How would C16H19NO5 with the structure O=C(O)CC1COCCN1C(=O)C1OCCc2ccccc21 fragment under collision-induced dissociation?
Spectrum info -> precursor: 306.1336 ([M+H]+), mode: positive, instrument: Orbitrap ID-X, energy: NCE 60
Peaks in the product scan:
- abundant: 105.0694 [C8H9+], 133.0642 [C9H9O+]
- less abundant: 55.0175 [C3H3O+], 79.0538 [C6H7+], 91.0538 [C7H7+], 103.0537 [C8H7+], 115.0537 [C9H7+]
- low abundance: 95.0486 [C6H7O+]
